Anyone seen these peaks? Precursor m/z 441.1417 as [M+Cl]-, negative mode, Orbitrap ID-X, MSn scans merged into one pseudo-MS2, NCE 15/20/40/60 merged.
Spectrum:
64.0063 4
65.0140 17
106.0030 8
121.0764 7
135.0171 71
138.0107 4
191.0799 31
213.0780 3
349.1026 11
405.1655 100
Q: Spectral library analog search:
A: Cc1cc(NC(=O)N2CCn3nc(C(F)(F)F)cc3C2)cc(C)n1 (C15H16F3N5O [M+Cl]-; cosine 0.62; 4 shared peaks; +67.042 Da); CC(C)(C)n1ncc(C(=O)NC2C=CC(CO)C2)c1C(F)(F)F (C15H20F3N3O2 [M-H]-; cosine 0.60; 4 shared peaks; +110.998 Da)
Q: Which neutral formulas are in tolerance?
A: C10H28Cl2N10O3 (0.0 ppm), C18H31ClF4OS (+0.7 ppm), C19H21F3N6O (-1.5 ppm), C14H27N6O6P (-1.7 ppm), C16H31ClN6S2 (-4.2 ppm); 66 CHNOPSFCl formulas within 5 ppm
Q: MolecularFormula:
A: C19H21F3N6O
Q: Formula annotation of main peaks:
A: 405.1655 C19H20F3N6O-, 349.1026 C15H12F3N6O-, 191.0799 C8H10F3N2-, 135.0171 C4H2F3N2-, 121.0764 C7H9N2-
Q: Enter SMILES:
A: Cc1cc(C)n(-c2ccc(NC(=O)c3cnn(C(C)(C)C)c3C(F)(F)F)cn2)n1
